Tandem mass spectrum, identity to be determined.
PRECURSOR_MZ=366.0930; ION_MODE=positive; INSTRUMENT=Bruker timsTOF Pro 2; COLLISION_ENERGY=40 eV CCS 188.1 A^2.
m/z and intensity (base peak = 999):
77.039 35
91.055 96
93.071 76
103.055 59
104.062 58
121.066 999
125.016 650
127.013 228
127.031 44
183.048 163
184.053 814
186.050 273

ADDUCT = [M+H]+
FORMULA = C18H20ClNO3S
SMILES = CC(c1ccc(S(C)(=O)=O)cc1)N(C)C(=O)Cc1ccccc1Cl
NAME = 2-(2-chlorophenyl)-N-[1-(4-methanesulfonylphenyl)ethyl]-N-methylacetamide
